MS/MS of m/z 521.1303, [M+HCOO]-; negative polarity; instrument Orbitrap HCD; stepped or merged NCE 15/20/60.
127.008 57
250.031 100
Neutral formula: C25H21FN4O3S. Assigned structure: COc1ccccc1-n1c(CNC(=O)c2ccccc2F)nnc1SCC(=O)c1ccccc1.
